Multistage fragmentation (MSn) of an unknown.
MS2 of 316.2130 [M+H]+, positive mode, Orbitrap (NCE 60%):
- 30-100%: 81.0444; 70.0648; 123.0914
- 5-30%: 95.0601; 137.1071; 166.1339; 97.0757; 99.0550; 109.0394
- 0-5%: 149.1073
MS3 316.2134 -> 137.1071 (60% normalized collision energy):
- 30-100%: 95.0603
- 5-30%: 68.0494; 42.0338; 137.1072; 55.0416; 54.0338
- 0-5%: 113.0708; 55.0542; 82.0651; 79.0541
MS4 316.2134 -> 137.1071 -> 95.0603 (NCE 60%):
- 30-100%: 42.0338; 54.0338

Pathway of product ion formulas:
C17H26N5O+ -(C9H13N3O)-> C8H13N2+ -(C3H6)-> C5H7N2+
{"formula": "C17H25N5O", "smiles": "CC(C)n1ccc(CC(=O)N2CCCC(c3ccnn3C)C2)n1"}
